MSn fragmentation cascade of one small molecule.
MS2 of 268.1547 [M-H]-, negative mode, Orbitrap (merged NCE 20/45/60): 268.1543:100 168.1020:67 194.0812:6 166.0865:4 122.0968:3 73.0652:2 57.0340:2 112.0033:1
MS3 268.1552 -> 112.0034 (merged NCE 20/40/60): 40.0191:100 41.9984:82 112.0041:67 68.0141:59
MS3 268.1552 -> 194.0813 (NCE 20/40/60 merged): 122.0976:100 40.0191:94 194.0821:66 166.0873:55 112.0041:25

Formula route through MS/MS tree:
C14H22NO4- -(C10H20O)-> C4H2NO3-
C14H22NO4- -(C4H10O)-> C10H12NO3-
Q: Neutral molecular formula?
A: C14H23NO4
Q: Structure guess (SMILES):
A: CC(C)(C)OC(=O)N1C(C(=O)O)CC2CCCCC21
Q: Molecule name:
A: Boc-L-Octahydroindole-2-carboxylic acid
